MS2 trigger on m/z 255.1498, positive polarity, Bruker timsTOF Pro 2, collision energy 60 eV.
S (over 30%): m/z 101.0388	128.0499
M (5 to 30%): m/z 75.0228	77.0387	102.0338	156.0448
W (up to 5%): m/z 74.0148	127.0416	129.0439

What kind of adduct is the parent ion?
[M+H]+
Which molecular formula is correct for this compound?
C16H18N2O
Elucidated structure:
CC1CCN(C(=O)c2cccc3cccnc23)CC1
